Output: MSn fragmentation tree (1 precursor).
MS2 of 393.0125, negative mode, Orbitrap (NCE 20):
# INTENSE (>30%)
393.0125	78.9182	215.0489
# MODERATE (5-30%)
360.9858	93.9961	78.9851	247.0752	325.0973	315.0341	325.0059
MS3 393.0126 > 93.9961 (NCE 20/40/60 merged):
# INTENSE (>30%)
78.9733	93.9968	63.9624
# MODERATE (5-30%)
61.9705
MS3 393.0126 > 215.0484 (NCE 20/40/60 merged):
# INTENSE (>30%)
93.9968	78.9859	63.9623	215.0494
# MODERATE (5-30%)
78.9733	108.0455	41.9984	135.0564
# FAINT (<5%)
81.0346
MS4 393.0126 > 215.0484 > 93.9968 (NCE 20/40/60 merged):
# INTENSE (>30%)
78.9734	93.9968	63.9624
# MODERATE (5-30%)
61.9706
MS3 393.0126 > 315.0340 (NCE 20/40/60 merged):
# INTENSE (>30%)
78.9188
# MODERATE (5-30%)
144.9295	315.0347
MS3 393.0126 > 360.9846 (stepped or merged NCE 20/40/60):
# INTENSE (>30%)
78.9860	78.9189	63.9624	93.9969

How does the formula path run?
C13H18BrN2O5S- -(C12H14BrNO3)-> CH4NO2S-
C13H18BrN2O5S- -(C5H7BrO2)-> C8H11N2O3S- -(C7H7NO)-> CH4NO2S-
C13H18BrN2O5S- -(CH2O2S)-> C12H16BrN2O3-
C13H18BrN2O5S- -(CH4O)-> C12H14BrN2O4S-
{"adduct": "[M-H]-", "formula": "C13H19BrN2O5S", "smiles": "COC1(CNC(=O)c2ccc(Br)o2)CCN(S(C)(=O)=O)CC1"}
